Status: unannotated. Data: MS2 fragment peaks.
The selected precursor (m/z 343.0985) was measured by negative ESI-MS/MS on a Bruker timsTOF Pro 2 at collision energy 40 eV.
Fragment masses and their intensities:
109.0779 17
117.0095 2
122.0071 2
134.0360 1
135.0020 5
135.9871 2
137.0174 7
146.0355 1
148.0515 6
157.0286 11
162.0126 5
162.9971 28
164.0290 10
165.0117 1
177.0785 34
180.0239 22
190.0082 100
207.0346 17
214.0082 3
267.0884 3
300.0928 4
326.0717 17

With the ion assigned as [M-H]-, the free molecule has mass 343.0985 + 1.0073 = 344.1058.
Formula: C15H16N6O2S, +0.7 ppm, RDBE 11 (one of 94 candidates at 10 ppm).
Top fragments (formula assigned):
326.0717 C15H12N5O2S-, loss of ammonia (H3N)
300.0928 C14H14N5OS-, loss of isocyanic acid (CHNO)
207.0346 C8H7N4OS-, loss of C7H8N2O
190.0082 C8H4N3OS-, loss of C7H11N3O
164.0290 C7H6N3S-, loss of C8H9N3O2
162.0126 C7H4N3S-, loss of C8H11N3O2
109.0779 C6H9N2-, loss of C9H6N4O2S
Fragmentation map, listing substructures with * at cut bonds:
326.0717 *C(=O)c1cc(-c2csc(NC(=O)c3cc(C(C)C)[nH]n3)n2)c[nH]1
300.0928 *c1cc(-c2csc(NC(=O)c3cc(C(C)C)[nH]n3)n2)c[nH]1
207.0346 *Nc1nc(-c2c[nH]c(C(N)=O)c2)cs1
190.0082 *c1nc(-c2c[nH]c(C(N)=O)c2)cs1
Our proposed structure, CC(C)c1cc(C(=O)Nc2nc(-c3c[nH]c(C(N)=O)c3)cs2)n[nH]1, matches the formula C15H16N6O2S.
